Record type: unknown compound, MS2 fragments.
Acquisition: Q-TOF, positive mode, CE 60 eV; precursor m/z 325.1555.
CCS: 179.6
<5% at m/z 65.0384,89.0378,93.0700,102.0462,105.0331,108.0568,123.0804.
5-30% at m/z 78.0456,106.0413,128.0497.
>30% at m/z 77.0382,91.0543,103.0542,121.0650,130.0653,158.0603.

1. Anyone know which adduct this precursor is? [M+H]+
2. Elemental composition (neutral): C19H20N2O3
3. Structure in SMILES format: COc1ccc(OC)c(CNC(=O)c2cn(C)c3ccccc23)c1
